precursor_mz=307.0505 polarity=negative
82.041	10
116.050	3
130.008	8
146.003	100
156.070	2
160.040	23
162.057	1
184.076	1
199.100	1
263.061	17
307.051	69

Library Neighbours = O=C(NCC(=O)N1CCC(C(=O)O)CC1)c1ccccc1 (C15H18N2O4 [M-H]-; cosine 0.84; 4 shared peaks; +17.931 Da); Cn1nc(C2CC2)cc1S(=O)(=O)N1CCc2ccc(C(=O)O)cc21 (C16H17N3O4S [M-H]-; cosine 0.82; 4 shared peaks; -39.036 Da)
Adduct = [M-H]-
Formula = C12H12N4O4S
Precursor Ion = C12H11N4O4S-
Name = 1-[(1-methyl-1H-1,2,3-triazol-5-yl)sulfonyl]-2,3-dihydro-1H-indole-5-carboxylic acid
Smiles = Cn1nncc1S(=O)(=O)N1CCc2cc(C(=O)O)ccc21
Instrument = Bruker timsTOF Pro 2
Collision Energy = 20 eV
Ccs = 178.9
